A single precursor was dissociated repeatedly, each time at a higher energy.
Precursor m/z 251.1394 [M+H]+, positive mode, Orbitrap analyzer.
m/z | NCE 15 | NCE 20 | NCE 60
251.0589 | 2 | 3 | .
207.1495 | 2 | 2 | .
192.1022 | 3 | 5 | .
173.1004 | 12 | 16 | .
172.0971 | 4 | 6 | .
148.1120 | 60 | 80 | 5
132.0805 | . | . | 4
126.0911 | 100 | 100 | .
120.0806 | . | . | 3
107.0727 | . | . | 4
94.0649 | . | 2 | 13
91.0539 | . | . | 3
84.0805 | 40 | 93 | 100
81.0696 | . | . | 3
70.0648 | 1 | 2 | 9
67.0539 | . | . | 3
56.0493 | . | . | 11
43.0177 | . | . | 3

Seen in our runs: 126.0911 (C7H12NO+) tops the low-energy scan, 84.0805 (C5H10N+) tops the high-energy scan.
Formula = C13H18N2O3
Smiles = CC(=O)N1CCCCC1c1ccc(C(=O)O)n1C
